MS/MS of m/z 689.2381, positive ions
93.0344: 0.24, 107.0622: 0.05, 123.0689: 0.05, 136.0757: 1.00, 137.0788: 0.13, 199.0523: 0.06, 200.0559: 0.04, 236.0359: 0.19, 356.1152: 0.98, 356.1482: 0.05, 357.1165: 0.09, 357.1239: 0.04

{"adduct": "[2M+Na]+", "formula": "C17H20ClN3O2", "smiles": "Cc1cn(C)nc1C(=O)NC1(Cc2ccc(Cl)cc2)CCOC1", "instrument": "Bruker timsTOF Pro 2", "collision_energy": "60 eV", "ccs": "259.0"}
